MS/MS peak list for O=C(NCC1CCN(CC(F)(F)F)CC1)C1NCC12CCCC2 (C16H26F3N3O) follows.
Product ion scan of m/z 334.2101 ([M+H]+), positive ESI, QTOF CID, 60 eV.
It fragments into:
strong, above 30% of base peak | 79.0550, 81.0706 [C6H9+], 110.0972 [C7H12N+], 180.1001 [C8H13F3N+], 77.0393, 109.0654 [C7H9O+], 126.0529 [C4H7F3N+], 95.0860 [C7H11+]
medium, 5-30% | 93.0705, 110.0221 [C3H3F3N+], 112.0375 [C3H5F3N+], 91.0552
Collision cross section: 176.8
